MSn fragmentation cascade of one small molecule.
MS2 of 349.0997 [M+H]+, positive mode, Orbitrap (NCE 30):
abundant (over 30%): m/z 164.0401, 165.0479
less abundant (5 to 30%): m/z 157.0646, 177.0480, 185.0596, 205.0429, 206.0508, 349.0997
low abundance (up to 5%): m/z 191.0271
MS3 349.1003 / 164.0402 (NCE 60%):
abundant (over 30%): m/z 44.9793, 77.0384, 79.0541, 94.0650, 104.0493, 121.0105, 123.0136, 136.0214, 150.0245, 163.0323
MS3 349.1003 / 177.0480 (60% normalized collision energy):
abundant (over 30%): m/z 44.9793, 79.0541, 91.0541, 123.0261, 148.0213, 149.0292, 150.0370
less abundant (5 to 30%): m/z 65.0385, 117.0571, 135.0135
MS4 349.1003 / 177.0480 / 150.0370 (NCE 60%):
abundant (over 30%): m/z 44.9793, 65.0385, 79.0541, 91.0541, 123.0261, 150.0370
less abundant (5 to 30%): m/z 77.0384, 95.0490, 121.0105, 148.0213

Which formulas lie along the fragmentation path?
C20H17N2O2S+, minus C12H9O2 gives C8H8N2S+
C20H17N2O2S+, minus C11H8O2 gives C9H9N2S+, minus CHN gives C8H8NS+
FORMULA	C20H16N2O2S
NAME	N-(6-methyl-1,3-benzothiazol-2-yl)-2-(1-naphthyloxy)acetamide
SMILES	Cc1ccc2nc(NC(=O)COc3cccc4ccccc34)sc2c1
